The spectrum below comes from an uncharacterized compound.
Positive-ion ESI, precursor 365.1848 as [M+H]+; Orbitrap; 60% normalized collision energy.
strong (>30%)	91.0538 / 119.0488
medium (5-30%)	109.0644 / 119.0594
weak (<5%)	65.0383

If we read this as [M+H]+, the neutral should be 365.1848 - 1.0073 = 364.1775 Da.
Of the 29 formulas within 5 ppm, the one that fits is C22H24N2O3 (-3.2 ppm, RDBE 12).
Sub-formulas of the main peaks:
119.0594 C7H7N2+, loss of C15H18O3
119.0488 C8H7O+, loss of C14H18N2O2
109.0644 C7H9O+, loss of C15H16N2O2
91.0538 C7H7+, loss of C15H18N2O3; benzyl/tropylium
65.0383 C5H5+, loss of C17H20N2O3
Fragmentation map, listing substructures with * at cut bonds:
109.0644 *Cc1ccccc1O*
91.0538 *c1ccc(C)cc1
Note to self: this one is Cc1ccc(C(=O)N2CCC(NC(=O)C3Cc4ccccc4O3)CC2)cc1, C22H24N2O3.
